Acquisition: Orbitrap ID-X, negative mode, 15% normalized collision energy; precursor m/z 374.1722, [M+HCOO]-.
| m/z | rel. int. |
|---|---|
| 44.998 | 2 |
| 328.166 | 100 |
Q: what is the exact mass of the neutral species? 329.1739. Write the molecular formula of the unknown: C18H23N3O3. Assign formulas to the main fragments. 328.166 C18H22N3O3-. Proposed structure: c1c(C(=O)O)cnn1CC1CC(O)C(NCc2ccccc2C)C1.
